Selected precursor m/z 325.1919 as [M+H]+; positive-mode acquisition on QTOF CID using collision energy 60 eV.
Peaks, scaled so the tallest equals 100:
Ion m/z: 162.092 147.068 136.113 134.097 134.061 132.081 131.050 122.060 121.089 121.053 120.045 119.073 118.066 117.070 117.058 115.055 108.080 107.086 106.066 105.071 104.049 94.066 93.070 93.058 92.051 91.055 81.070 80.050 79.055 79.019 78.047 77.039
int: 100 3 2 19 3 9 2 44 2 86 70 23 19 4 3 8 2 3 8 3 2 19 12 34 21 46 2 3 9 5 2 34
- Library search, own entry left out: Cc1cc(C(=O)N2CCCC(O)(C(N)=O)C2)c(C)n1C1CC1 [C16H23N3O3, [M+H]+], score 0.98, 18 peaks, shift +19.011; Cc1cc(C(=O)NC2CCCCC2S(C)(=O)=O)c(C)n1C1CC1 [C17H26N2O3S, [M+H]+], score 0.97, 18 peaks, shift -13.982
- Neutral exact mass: 324.1838
- Anyone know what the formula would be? C20H24N2O2
- Fragment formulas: 162.092 C10H12NO+; 121.053 C7H7NO+; 120.045 C7H6NO+
- Which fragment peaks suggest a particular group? 77.039 = phenyl
- Which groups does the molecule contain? amide, methoxy, benzene ring
- Inferred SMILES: COc1cccc(C2(NC(=O)c3cc(C)n(C4CC4)c3C)CC2)c1
